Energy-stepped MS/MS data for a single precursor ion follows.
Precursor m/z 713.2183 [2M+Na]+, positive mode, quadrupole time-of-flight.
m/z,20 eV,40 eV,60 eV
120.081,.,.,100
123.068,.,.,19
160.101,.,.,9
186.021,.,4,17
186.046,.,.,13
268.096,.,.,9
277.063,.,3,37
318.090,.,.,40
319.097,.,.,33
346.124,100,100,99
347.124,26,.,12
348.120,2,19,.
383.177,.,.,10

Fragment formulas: 186.021 C7H8NO3S+, 120.081 C8H10N+. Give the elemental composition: C17H19N3O3S. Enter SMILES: O=S(=O)(c1ccc(OCC)nc1)N(CCC#N)c1cccc(C)c1.
